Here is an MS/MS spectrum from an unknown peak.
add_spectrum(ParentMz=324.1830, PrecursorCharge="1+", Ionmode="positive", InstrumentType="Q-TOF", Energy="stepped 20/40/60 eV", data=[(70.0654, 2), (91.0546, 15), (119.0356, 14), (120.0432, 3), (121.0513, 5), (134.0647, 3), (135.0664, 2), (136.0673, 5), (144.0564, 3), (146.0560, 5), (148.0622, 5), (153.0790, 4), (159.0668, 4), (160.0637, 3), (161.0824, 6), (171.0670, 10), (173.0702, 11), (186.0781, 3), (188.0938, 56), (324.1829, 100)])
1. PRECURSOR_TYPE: [M+H]+
2. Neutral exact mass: 323.1746
3. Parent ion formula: C18H22N5O+
4. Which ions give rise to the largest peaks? 188.0938 C9H10N5+, 171.0670 C9H7N4+, 161.0824 C8H9N4+, 119.0356 C5H3N4+, 91.0546 C7H7+
5. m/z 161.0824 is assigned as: C8H9N4+
6. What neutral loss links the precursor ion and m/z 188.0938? C9H12O
7. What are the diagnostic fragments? 91.0546 = benzyl/tropylium, 70.0654 = pyrrolinium (proline/pyrrolidine immonium)
8. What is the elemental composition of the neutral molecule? C18H21N5O
9. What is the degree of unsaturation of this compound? 11
10. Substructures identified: benzene ring, pyrrolidine, imidazole, pyrimidine
11. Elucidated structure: c1(CCCOC2CCN(c3ncnc4nc[nH]c34)C2)ccccc1
